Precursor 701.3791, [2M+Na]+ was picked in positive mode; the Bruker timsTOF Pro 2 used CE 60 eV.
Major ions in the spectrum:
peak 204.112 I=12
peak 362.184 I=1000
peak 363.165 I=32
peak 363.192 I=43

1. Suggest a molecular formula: C20H25N3O2
2. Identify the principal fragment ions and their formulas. 362.184 C20H25N3NaO2+
3. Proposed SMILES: CCc1nc(C2CCCN(C(=O)CC3CCc4ccccc43)C2)no1
